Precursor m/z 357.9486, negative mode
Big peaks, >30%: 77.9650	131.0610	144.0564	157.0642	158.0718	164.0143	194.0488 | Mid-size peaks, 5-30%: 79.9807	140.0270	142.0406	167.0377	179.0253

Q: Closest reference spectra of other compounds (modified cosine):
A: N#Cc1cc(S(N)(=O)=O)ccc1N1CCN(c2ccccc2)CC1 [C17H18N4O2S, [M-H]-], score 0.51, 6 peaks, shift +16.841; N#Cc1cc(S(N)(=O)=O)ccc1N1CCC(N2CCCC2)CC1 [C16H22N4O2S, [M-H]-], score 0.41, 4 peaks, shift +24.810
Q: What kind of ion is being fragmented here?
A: [M-H]-
Q: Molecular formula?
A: C9H11Cl2N3O4S2
Q: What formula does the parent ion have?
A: C9H10Cl2N3O4S2-
Q: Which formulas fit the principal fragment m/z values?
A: 79.9807 H2NO2S-, 77.9650 NO2S-
Q: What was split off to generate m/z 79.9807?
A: C9H8Cl2N2O2S
Q: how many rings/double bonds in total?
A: 5
Q: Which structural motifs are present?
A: aniline nitrogen, sulfonamide, benzene ring, aryl chloride
Q: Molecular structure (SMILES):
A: CN1C(CCl)Nc2cc(Cl)c(S(N)(=O)=O)cc2S1(=O)=O
Q: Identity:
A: methyclothiazide
Q: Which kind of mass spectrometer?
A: Orbitrap ID-X
Q: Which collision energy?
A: 60% (normalized)
